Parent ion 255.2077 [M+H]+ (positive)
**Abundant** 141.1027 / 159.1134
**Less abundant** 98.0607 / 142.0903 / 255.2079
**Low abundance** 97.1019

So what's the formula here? C14H26N2O2. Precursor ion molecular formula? C14H27N2O2+. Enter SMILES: CC1CCCCC1OCCNC(=O)N1CCCC1. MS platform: Bruker timsTOF Pro 2. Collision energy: 20 eV. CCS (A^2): 162.4.
